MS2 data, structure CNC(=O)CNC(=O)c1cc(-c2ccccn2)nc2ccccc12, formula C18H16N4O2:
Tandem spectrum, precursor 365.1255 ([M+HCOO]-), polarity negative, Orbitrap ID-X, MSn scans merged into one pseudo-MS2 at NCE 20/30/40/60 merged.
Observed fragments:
41.998 (80), 113.036 (84),
319.119 (100)
